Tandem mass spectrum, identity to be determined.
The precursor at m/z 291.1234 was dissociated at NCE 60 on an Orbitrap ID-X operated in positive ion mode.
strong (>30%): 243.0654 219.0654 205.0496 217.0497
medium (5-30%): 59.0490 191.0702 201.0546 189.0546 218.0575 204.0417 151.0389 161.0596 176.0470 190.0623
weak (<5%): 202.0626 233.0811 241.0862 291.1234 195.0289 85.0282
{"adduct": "[M+H]+", "formula": "C16H18O5", "np_class": "Polyketides > Chromanes > Chromones", "name": "5-O-Methylvisamminol", "smiles": "COc1c2c(cc3oc(C)cc(=O)c13)OC(C(C)(C)O)C2"}
